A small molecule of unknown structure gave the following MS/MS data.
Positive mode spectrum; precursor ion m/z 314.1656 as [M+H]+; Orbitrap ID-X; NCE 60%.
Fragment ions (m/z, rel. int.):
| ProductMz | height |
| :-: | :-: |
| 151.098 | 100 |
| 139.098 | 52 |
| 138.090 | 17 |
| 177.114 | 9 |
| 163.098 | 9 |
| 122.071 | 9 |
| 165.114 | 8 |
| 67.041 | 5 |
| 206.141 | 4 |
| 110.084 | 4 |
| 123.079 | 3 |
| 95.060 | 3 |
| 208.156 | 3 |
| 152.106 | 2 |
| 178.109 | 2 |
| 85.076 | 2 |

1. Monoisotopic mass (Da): 313.1572
2. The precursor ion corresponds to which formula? C13H24N5O2S+
3. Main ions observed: 151.098 C7H11N4+; 139.098 C6H11N4+; 138.090 C6H10N4+
4. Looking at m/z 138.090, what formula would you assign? C6H10N4+
5. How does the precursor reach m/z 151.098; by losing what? C6H13NO2S
6. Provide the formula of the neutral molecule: C13H23N5O2S
7. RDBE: 5
8. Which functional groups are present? sulfonamide; piperazine
9. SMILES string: c1nnc(N2CCN(S(=O)(=O)CCC)CC2)cc1N(C)C
